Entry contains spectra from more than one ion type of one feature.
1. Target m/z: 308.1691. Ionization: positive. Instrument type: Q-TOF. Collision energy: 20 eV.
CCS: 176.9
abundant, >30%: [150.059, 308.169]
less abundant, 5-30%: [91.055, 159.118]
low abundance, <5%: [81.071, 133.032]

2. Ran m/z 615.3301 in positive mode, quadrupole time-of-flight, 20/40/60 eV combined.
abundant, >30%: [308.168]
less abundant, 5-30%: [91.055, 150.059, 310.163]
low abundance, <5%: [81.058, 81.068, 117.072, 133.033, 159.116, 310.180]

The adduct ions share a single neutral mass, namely 307.1618 from 308.1691 as [M+H]+; 307.1614 from 615.3301 as [2M+H]+.
FORMULA	C17H25NO2S
FRAGMENTS	from the [M+H]+ precursor, 159.118 C12H15+; 150.059 C5H12NO2S+; 133.032 C5H9O2S+; 91.055 C7H7+; 81.071 C6H9+
SMILES	O=S1(=O)CCCC1CNC1CCC(Cc2ccccc2)C1
NAME	2-{[(3-benzylcyclopentyl)amino]methyl}-1lambda6-thiolane-1,1-dione
